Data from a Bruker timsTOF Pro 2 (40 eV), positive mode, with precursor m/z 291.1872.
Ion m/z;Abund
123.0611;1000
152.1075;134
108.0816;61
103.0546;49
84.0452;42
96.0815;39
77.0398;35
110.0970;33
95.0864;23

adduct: [M+H]+
formula: C17H23FN2O
fragments: 152.1075 C9H14NO+; 123.0611 C8H8F+; 110.0970 C7H12N+; 103.0546 C8H7+; 96.0815 C6H10N+; 84.0452 C4H6NO+
groups: amide, secondary amine, benzene ring, piperidine, aryl fluoride
smiles: Cc1cc(CNC(=O)C2CC2C2CCNCC2)ccc1F
